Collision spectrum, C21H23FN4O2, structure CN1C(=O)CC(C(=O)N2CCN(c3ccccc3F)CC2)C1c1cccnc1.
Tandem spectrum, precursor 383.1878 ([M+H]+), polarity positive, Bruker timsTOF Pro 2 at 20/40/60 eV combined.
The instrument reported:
strong (>30%): 383.188 [C21H24FN4O2+] 121.077
medium (5-30%): 263.120 [C14H16FN2O2+] 207.094 [C11H12FN2O+] 118.066
weak (<5%): 270.141 [C16H17FN3+] 181.114 [C10H14FN2+] 138.072 [C8H9FN+] 117.058 91.055
Ion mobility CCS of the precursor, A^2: 194.3
